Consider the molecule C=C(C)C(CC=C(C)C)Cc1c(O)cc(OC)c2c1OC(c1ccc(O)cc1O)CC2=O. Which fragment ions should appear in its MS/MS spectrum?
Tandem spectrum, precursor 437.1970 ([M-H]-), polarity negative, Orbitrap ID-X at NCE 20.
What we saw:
161.0238 999 C9H5O3-
275.1639 447 C17H23O3-
437.1952 52 C26H29O6-
